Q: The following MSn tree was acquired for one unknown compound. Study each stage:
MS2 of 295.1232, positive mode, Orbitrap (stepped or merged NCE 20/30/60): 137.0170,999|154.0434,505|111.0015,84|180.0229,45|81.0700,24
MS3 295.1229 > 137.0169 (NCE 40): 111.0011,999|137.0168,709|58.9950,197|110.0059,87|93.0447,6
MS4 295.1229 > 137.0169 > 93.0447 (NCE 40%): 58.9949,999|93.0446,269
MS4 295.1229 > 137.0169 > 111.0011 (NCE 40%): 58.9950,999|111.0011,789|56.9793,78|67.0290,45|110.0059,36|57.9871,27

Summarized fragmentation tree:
C13H19N4O2S+ -(C7H14N2O2)-> C6H5N2S+ -(CS)-> C5H5N2+
C13H19N4O2S+ -(C7H14N2O2)-> C6H5N2S+ -(C2H2)-> C4H3N2S+
Adduct: [M+H]+
Formula: C13H18N4O2S
Smiles: n1c(CNC(=O)NC2CCC(O)CC2)cn2ccsc12
